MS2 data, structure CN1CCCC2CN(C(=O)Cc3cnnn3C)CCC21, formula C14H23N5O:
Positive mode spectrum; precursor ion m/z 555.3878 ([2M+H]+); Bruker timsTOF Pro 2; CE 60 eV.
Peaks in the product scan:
Intense (> 30 %) | 155.153, 98.059, 94.066, 135.091, 250.194
Moderate (5–30 %) | 124.114, 278.199
Ion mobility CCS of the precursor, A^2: 247.5
